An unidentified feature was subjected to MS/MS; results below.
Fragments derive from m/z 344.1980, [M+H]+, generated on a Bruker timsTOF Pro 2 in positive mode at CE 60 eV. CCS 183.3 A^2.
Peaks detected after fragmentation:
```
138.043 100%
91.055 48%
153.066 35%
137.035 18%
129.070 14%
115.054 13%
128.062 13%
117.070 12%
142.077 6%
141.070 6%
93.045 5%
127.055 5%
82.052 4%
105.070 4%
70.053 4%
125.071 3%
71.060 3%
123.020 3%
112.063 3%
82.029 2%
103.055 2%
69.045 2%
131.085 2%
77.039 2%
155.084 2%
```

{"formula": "C19H25N3O3", "groups": "amide; alcohol; methoxy; benzene ring; piperidine; pyrazole", "smiles": "COc1c(C(=O)N2CCC(c3ccccc3)C(CO)C2)c(C)nn1C"}
